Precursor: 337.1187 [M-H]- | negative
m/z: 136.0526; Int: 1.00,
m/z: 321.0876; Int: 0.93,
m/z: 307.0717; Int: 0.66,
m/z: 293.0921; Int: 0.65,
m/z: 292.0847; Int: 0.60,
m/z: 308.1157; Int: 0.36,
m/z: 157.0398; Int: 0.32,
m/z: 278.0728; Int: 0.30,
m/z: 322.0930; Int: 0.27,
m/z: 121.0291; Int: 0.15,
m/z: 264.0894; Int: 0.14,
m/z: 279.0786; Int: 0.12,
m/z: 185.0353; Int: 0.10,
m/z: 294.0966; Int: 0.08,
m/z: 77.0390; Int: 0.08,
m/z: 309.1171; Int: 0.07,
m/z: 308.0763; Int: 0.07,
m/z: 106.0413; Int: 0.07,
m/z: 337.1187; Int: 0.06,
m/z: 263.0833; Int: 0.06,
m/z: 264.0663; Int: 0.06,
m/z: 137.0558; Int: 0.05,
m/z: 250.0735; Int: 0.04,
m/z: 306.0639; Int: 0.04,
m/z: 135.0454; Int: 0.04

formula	C19H18N2O4
precursor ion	C19H17N2O4-
fragments	321.0876 C18H13N2O4-, 308.1157 C18H16N2O3-, 307.0717 C17H11N2O4-, 293.0921 C17H13N2O3-, 292.0847 C17H12N2O3-, 264.0894 C16H12N2O2-, 157.0398 C9H5N2O-, 136.0526 C8H8O2-
groups	amide; methoxy; benzene ring
name	3,5-dimethoxy-4-methyl-N-[4-(1,3-oxazol-5-yl)phenyl]benzamide
smiles	COc1cc(C(=O)Nc2ccc(-c3cnco3)cc2)cc(OC)c1C
instrument	Bruker timsTOF Pro 2
collision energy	40 eV
ccs	212.3
